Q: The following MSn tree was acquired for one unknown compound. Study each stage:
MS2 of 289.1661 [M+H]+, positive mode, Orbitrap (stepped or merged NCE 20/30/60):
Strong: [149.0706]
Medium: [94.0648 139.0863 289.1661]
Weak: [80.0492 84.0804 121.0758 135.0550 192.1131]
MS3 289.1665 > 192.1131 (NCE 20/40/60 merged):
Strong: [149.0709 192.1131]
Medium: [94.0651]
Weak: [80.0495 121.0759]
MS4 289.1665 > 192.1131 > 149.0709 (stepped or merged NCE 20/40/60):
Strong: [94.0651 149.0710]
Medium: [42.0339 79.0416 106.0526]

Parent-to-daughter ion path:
C15H21N4O2+ -(C5H7NO)-> C10H14N3O+ -(C2H5N)-> C8H9N2O+
formula	C15H20N4O2
smiles	CN(C)c1ccc(C(=O)N2CCN(C3CC3)C(=O)C2)cn1
